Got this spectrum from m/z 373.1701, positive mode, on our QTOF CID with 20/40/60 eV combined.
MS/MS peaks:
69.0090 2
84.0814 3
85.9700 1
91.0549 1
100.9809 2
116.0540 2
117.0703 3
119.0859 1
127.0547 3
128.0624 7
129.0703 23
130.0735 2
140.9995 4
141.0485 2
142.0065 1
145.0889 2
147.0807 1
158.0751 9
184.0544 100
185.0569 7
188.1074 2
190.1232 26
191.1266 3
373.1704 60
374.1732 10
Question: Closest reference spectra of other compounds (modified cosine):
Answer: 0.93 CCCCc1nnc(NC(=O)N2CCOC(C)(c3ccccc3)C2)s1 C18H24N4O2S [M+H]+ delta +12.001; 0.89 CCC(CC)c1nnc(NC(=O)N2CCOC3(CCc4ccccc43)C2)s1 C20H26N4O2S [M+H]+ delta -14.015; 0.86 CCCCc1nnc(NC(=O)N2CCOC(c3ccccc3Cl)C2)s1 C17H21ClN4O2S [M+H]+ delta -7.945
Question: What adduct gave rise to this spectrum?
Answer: [M+H]+
Question: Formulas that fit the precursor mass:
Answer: C19H24N4O2S (+2.2 ppm), C26H25Cl (-4.4 ppm), C17H34Cl2O2S (-7.6 ppm), C24H24N2S (-8.6 ppm); 83 CHNOPSFCl formulas within 10 ppm
Question: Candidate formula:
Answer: C19H24N4O2S
Question: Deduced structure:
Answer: CCCCc1nnc(NC(=O)N2CCOC3(CCc4ccccc43)C2)s1
Question: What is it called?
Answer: N-(5-butyl-1,3,4-thiadiazol-2-yl)-2,3-dihydrospiro[indene-1,2'-morpholine]-4'-carboxamide
